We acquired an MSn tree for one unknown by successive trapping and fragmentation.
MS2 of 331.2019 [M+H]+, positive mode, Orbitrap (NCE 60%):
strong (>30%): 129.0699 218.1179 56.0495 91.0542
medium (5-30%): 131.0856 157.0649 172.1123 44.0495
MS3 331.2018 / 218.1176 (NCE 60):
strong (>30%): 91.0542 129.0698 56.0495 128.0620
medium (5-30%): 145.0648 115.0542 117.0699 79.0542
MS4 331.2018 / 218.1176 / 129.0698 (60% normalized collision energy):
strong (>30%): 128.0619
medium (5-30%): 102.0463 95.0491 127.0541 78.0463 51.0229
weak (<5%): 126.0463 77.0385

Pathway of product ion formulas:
C19H27N2O3+, minus C6H11NO gives C13H16NO2+, minus C3H7NO2 gives C10H9+
Give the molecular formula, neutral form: C19H26N2O3. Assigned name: rac-(3R,4S)-1-[1-(cyclopentylcarbamoyl)ethyl]-4-phenylpyrrolidine-3-carboxylic acid. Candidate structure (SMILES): CC(C(=O)NC1CCCC1)N1CC(C(=O)O)C(c2ccccc2)C1.
